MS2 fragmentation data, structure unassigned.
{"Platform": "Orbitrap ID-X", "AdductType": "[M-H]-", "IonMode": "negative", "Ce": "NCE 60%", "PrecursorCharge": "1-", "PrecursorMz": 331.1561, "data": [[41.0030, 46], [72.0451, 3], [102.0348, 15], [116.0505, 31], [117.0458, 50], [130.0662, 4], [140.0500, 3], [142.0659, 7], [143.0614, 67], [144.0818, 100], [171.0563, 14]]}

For [M-H]- the neutral molecule weighs 331.1561 + 1.0073 = 332.1634.
Even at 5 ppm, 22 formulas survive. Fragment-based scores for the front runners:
C10H18F2N10O +0.2 ppm, 96%
C20H20N4O -1.0 ppm, 99%
C15H20F4N4 +2.9 ppm, 81%
C17H21FN4O2 -4.4 ppm, 100%
Tie-break: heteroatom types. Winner C20H20N4O (-1.0 ppm, RDBE 13); runner-up C17H21FN4O2 needs more element kinds.
Fragment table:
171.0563 C10H7N2O-, loss of C10H12N2
144.0818 C10H10N-, loss of C10H9N3O
143.0614 C9H7N2-, loss of C11H12N2O
142.0659 C10H8N-, loss of C10H11N3O
130.0662 C9H8N-, loss of C11H11N3O
117.0458 C7H5N2-, loss of C13H14N2O
116.0505 C8H6N-, loss of C12H13N3O
102.0348 C7H4N-, loss of C13H15N3O
41.0030 C2HO-, loss of C18H18N4
Fragmentation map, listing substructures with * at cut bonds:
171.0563 *C(=O)CCc1[nH]nc2ccccc12
143.0614 *CCc1[nH]nc2ccccc12
130.0662 *C(C)c1cccc(C#N)c1
117.0458 *c1[nH]nc2ccccc12
Compound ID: N-[1-(3-cyanophenyl)ethyl]-3-(1H-indazol-3-yl)-N-methylpropanamide; molecular formula C20H20N4O; SMILES CC(c1cccc(C#N)c1)N(C)C(=O)CCc1[nH]nc2ccccc12
